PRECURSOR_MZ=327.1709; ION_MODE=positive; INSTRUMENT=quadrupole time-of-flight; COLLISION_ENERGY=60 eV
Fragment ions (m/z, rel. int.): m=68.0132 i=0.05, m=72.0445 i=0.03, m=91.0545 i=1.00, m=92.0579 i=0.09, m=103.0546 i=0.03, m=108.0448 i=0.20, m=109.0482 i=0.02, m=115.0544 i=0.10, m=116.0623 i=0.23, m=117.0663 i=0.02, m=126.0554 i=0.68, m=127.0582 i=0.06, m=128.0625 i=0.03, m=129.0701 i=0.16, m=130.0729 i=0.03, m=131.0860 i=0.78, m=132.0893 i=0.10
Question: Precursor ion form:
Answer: [M+H]+
Question: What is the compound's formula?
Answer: C19H22N2O3
Question: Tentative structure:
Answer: Cc1cc(O)cc(=O)n1CCC(=O)NC1c2ccccc2CC1C
